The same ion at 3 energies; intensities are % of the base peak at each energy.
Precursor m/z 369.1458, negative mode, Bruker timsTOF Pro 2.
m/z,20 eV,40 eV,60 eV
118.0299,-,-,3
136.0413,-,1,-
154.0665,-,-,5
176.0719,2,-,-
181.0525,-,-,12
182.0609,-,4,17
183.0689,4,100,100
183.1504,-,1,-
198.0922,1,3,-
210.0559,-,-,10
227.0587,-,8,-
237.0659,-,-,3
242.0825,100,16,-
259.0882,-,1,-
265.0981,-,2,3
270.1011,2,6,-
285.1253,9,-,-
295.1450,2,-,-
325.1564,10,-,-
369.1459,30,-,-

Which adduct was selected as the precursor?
[M-H]-
Assigned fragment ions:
325.1564 C19H21N2O3-, 210.0559 C13H8NO2-, 183.0689 C12H9NO-, 182.0609 C12H8NO-
From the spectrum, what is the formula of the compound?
C20H22N2O5
Proposed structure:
C(=O)(O)CC1CN(C(=O)c2ccccc2Nc2ccc(OC)cc2)CCO1
State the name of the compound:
2-(4-{2-[(4-methoxyphenyl)amino]benzoyl}morpholin-2-yl)acetic acid
